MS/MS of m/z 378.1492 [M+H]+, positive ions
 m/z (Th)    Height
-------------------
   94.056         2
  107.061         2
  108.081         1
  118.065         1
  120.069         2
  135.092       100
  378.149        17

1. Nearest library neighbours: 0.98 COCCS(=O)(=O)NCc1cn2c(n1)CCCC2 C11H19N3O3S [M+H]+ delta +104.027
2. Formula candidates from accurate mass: C15H30ClF2NOS2 (-1.6 ppm), C18H23N3O4S (+2.6 ppm), C21H20ClN5 (+3.2 ppm), C14H29ClFNO5S (-5.2 ppm), C11H28N3O7PS (+8.9 ppm); 98 CHNOPSFCl formulas within 10 ppm
3. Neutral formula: C18H23N3O4S
4. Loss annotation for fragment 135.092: C10H13NO4S
5. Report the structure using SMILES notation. CN(Cc1cn2c(n1)CCCC2)S(=O)(=O)c1ccc2c(c1)OCCCO2
6. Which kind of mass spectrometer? Bruker timsTOF Pro 2
7. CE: stepped 20/40/60 eV
8. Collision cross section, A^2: 194.3
